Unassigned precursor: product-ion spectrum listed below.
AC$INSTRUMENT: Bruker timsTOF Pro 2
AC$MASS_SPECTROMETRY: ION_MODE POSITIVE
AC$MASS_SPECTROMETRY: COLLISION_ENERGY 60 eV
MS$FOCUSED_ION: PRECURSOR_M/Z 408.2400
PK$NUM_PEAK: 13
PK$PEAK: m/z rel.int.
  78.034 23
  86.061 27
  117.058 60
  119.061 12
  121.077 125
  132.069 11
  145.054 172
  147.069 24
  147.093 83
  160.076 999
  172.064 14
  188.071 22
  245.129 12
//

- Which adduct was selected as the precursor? [M+H]+
- Formula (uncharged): C23H29N5O2
- Suggested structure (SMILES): COc1ccc2[nH]cc(CC(=O)NC(C)CN3CCN(c4ccccn4)CC3)c2c1
